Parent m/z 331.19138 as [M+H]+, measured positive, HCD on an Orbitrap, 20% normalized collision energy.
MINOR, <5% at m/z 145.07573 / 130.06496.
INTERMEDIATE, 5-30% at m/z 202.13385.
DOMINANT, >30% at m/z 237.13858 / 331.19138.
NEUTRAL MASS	330.1844
CANDIDATE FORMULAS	C15H29F3O2S (+0.2 ppm), C21H22N4 (-1.0 ppm), C10H27FN6O3S (-2.5 ppm), C14H28F2O6 (-3.9 ppm); 17 CHNOPSFCl formulas within 5 ppm
FORMULA	C21H22N4
FRAGMENTS	237.13858 C16H17N2+, 202.13385 C12H16N3+
SMILES	c1ccc(N2CC3CCN(Cc4ccnc5ccccc45)C3C2)nc1
NAME	4-{[5-(pyridin-2-yl)-octahydropyrrolo[2,3-c]pyrrol-1-yl]methyl}quinoline
